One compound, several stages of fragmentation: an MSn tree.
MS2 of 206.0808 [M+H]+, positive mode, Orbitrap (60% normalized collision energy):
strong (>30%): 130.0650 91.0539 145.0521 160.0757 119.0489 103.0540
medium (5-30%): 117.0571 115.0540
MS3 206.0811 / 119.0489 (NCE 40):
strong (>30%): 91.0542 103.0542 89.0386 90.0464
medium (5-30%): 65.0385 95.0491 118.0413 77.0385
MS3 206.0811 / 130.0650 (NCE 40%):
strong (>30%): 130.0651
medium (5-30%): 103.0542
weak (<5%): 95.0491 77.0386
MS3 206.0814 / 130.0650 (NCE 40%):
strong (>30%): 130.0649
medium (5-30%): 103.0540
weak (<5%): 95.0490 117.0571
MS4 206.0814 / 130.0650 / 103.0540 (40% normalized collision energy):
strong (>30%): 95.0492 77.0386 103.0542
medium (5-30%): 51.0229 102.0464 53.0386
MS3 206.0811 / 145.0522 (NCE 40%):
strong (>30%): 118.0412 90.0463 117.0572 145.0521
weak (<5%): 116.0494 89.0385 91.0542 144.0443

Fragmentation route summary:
C11H12NO3+, minus C3H5NO2 gives C8H7O+
C11H12NO3+, minus C2H4O3 gives C9H8N+, minus CHN gives C8H7+
C11H12NO3+, minus C2H5O2 gives C9H7NO+
What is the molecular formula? C11H11NO3. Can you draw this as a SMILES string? O=C(O)CN1CCc2ccccc2C1=O.
